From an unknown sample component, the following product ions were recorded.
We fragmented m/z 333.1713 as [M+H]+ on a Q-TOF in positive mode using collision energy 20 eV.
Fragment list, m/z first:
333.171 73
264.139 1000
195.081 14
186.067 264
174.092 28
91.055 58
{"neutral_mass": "332.1637", "fragments": "264.139 C18H18NO+; 186.067 C10H8N3O+; 91.055 C7H7+", "formula": "C20H20N4O", "rdbe": "13", "smiles": "O=C(c1ccccc1Cn1cncn1)N(Cc1ccccc1)C1CC1"}
